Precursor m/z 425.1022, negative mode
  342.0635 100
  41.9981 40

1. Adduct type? [M-H]-
2. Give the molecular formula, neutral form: C21H19ClN4O4
3. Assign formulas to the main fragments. 342.0635 C17H13ClN3O3-, 41.9981 CNO-
4. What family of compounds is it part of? Quinoline carboxamides
5. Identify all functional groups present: amide; methoxy; urea; benzene ring; pyridine; aryl chloride
6. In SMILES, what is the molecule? COc1cc2nccc(Oc3ccc(NC(=O)NC4CC4)c(Cl)c3)c2cc1C(N)=O
7. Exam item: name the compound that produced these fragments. Lenvatinib
8. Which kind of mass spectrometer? Orbitrap ID-X
9. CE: NCE 20%
